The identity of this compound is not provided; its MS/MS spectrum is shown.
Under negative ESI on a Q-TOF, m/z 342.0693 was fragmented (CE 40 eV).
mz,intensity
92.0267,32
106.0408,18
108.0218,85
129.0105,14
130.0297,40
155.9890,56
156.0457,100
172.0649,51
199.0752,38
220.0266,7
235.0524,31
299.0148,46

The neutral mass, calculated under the [M-H]- assumption, is 342.0693 + 1.0073 = 343.0766 Da.
Elemental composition C14H18ClN3O3S (+2.4 ppm, RDBE 7), picked from 96 formulas within 10 ppm.
Breaking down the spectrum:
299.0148 C11H10ClN3O3S-, loss of C3H7
106.0408 C5H4N3-, loss of C9H13ClO3S
Structural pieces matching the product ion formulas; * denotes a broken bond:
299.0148 *Oc1ccc(S(=O)(=O)Nc2c(Cl)c(C)nn2C)cc1
106.0408 *Nc1c(*)c(C)nn1C
Top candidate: N-(4-chloro-1,3-dimethyl-1H-pyrazol-5-yl)-4-(propan-2-yloxy)benzene-1-sulfonamide, C14H18ClN3O3S, SMILES Cc1nn(C)c(NS(=O)(=O)c2ccc(OC(C)C)cc2)c1Cl
